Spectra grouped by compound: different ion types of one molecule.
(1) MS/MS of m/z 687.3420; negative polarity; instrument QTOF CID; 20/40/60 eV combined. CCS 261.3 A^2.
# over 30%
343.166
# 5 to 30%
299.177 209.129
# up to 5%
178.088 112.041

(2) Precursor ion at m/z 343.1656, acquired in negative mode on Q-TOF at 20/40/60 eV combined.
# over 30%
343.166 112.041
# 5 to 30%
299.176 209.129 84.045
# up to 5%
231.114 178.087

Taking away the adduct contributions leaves 344.1746 from 687.3420 as [2M-H]-; 344.1729 from 343.1656 as [M-H]-.
Q: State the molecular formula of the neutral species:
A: C19H24N2O4
Q: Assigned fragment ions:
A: from the [2M-H]- precursor, 343.166 C19H23N2O4-, 299.177 C18H23N2O2-, 209.129 C11H17N2O2-, 178.088 C10H12NO2-
Q: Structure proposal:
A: CN(Cc1ccc(C(=O)O)cc1)C(=O)C1CC(=O)N(C2CCCC2)C1
